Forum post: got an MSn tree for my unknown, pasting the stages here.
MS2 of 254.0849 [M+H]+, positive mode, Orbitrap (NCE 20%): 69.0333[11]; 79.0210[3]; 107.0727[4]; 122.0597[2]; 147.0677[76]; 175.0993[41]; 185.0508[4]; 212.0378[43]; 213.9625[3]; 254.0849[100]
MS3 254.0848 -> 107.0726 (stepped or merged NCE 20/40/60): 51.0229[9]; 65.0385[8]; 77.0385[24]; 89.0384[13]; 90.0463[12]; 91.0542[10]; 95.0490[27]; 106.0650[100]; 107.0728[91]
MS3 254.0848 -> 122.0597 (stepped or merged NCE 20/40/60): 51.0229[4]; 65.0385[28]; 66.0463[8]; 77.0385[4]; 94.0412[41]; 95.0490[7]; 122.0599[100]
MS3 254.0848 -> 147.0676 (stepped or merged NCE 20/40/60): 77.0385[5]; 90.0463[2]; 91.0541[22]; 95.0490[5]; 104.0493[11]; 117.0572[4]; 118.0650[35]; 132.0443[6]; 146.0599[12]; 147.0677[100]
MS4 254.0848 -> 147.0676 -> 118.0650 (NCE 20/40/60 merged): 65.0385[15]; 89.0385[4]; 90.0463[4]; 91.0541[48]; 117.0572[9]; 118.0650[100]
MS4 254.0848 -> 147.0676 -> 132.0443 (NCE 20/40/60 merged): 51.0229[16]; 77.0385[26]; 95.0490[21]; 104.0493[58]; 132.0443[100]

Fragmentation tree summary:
C12H16NO3S+ -(C5H7O3S)-> C7H9N+
C12H16NO3S+ -(C3H7O2S)-> C9H9NO+ -(CHO)-> C8H8N+
C12H16NO3S+ -(C3H7O2S)-> C9H9NO+ -(CH3)-> C8H6NO+
Molecular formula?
C12H15NO3S
Tentative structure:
CN(C(=O)C1CC1)c1ccc(S(C)(=O)=O)cc1
